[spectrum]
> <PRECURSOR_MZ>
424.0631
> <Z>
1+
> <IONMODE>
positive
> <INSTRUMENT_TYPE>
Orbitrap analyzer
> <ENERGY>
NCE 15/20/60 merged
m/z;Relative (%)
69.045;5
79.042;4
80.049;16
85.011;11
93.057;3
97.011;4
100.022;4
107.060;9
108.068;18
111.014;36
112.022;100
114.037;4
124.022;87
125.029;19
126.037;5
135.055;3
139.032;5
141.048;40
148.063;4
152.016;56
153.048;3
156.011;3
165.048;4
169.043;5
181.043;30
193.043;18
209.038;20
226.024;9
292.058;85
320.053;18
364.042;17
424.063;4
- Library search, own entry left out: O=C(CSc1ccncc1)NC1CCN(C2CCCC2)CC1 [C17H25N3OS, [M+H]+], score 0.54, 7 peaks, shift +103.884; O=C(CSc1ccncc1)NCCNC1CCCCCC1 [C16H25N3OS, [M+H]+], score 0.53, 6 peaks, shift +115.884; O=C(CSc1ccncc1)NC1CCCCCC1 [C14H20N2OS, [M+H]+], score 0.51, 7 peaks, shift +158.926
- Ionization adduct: [M+H]+
- neutral_monoisotopic_mass: 423.0559
- Formulas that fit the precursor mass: C17H17N3O6S2 (-0.1 ppm), C18H8ClF2N9 (-0.2 ppm), C13H18Cl2F3N3O5 (-4.1 ppm); 130 CHNOPSFCl formulas within 5 ppm
- Neutral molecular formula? C17H17N3O6S2
- Which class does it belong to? Carboxylic acids and derivatives / Amino acids, peptides, and analogues
- Propose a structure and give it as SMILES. CC(=O)OCC1=C(C(=O)O)N2C(=O)C(NC(=O)CSc3ccncc3)C2SC1
- Assigned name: cephapirin
